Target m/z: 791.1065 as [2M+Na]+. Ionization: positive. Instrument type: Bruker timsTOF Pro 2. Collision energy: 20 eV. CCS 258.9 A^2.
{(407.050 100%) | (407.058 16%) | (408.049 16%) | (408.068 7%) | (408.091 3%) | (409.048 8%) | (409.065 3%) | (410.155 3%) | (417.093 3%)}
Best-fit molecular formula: C19H16N2O3S2.
